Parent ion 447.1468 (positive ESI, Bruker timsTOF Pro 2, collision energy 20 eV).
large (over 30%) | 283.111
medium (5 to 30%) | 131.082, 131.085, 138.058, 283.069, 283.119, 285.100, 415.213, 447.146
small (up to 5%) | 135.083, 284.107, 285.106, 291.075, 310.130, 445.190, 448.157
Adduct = [M+K]+
Neutral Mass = 408.1831
Precursor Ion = C19H28KN4O4S+
Fragments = 283.111 C13H19N2O3S+
Formula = C19H28N4O4S
Smiles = CCOc1ccc(S(=O)(=O)N2CCN(Cc3noc(C(C)(C)C)n3)CC2)cc1
